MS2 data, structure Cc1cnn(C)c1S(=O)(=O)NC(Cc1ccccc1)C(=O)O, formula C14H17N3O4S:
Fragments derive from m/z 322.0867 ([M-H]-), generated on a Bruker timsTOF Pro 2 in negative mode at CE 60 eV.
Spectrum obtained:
{"MZ": [68.0496,77.9645,79.9804,95.0607,96.0314,174.0344], "RelativeIntensity": [28,100,8,73,3,53]}
